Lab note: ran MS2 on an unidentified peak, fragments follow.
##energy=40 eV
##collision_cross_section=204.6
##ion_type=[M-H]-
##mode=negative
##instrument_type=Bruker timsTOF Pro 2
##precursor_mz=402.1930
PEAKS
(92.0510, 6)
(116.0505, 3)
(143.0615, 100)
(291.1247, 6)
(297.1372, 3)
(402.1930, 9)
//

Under [M-H]-, neutral M equals 402.1930 + 1.0073 = 403.2003 Da.
Accurate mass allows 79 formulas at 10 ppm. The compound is C23H25N5O2 (-1.4 ppm, 14 rings plus double bonds).
The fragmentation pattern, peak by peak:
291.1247 C17H15N4O-, loss of C6H9NO
143.0615 C9H7N2-, loss of C14H17N3O2
92.0510 C6H6N-, loss of C17H18N4O2
Fragment-to-structure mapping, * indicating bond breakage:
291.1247 *N(*)Cc1ccccc1NC(=O)c1ccn(-c2ccccc2)n1
143.0615 *c1ccn(-c2ccccc2)n1
92.0510 *Nc1ccccc1*
ID: NC(=O)C1CCCN(Cc2ccccc2NC(=O)c2ccn(-c3ccccc3)n2)C1  FORMULA: C23H25N5O2
